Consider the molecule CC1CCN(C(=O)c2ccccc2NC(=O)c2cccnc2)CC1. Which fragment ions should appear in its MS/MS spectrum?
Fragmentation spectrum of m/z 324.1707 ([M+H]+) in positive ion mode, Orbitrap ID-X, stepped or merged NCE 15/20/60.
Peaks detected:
78.0334 / 0.06 <C5H4N+>
100.1116 / 1.00 <C6H14N+>
106.0283 / 0.33 <C6H4NO+>
146.0232 / 0.13 <C8H4NO2+>
198.0546 / 0.04 <C12H8NO2+>
225.0657 / 0.42 <C13H9N2O2+>
